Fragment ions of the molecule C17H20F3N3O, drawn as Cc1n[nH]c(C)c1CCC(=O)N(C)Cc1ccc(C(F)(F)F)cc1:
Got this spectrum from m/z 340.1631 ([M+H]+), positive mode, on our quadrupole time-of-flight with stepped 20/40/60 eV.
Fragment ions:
data:
  68.050: 32
  109.045: 39
  109.076: 1000
  151.087: 105
  159.042: 174
  169.070: 33
  170.078: 36
  190.084: 70
  320.157: 197
  340.164: 819
CCS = 167.5
